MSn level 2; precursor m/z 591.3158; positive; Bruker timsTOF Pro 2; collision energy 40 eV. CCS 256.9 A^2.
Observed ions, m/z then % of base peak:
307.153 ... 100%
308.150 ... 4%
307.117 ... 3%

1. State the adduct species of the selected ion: [2M+Na]+
2. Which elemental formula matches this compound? C16H20N4O
3. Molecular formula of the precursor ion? C32H40N8NaO2+
4. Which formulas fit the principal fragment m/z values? 307.153 C16H20N4NaO+
